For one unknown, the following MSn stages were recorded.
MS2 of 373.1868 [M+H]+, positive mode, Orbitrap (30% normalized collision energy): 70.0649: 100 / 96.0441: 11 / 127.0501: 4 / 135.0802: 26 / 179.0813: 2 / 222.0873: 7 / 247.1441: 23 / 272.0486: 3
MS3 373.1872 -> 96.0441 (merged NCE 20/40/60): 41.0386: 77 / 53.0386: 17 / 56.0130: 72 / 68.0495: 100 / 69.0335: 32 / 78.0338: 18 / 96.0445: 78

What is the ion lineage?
C19H25N4O4+ -(C14H19N3O3)-> C5H6NO+
formula	C19H24N4O4
smiles	COc1ccc(CCNC(=O)N2CCC(Oc3nccnc3OC)C2)cc1
